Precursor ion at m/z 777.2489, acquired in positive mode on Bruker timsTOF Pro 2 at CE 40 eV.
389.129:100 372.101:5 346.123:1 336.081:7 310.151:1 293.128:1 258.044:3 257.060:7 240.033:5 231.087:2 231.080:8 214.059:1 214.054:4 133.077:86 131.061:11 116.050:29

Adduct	[2M+H]+
Formula	C18H20N4O4S
Fragments	133.077 C8H9N2+, 131.061 C8H7N2+, 116.050 C8H6N+
Groups	methoxy; nitrile; sulfonamide; urea; benzene ring
Smiles	C(NC(=O)NCCc1ccc(OC)c(S(N)(=O)=O)c1)c1ccc(C#N)cc1
Name	1-[(4-cyanophenyl)methyl]-3-[2-(4-methoxy-3-sulfamoylphenyl)ethyl]urea
